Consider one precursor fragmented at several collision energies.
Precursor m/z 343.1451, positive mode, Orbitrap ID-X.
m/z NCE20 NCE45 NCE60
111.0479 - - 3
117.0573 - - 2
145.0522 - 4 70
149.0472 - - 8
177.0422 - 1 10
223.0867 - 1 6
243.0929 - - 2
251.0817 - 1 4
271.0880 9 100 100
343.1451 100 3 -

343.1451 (C19H20FN2O3+) rules the low-energy spectrum, and 271.0880 (C15H12FN2O2+) rules the high-energy one.
Q: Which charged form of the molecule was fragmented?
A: [M+H]+
Q: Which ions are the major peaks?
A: 271.0880 C15H12FN2O2+, 145.0522 C9H7NO+
Q: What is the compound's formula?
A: C19H19FN2O3
Q: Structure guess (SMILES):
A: CC(C)(O)COc1ccc2c(Oc3ccc(N)cc3F)ccnc2c1
